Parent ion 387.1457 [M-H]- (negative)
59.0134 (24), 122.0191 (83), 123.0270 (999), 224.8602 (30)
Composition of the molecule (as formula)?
C22H28O2S2
Note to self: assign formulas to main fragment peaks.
123.0270 C7H7S-; 122.0191 C7H6S-
Which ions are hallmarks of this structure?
59.0134 = acetate or sugar cross-ring ion
What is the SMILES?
O=C(O)CCCCC(CCSCc1ccccc1)SCc1ccccc1
MS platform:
Orbitrap ID-X
Which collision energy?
NCE 60%
